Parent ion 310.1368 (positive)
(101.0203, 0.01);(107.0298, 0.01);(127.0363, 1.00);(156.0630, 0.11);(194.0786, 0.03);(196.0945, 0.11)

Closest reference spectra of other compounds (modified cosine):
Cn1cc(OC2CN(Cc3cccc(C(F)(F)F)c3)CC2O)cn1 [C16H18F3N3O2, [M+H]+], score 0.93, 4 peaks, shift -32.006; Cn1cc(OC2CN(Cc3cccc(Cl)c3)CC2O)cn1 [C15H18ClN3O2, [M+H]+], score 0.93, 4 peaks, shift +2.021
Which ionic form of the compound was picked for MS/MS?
[M+H]+
Candidate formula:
C15H17F2N3O2
MS2 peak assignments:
196.0945 C11H12F2N+; 156.0630 C8H8F2N+; 127.0363 C7H5F2+
Anyone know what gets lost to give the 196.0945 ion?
C4H6N2O2
Equivalents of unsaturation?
8
Any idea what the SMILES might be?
Cn1cc(OC2CN(Cc3c(F)cccc3F)CC2O)cn1
MS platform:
Bruker timsTOF Pro 2
Collision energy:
40 eV
Collision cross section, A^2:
169.8
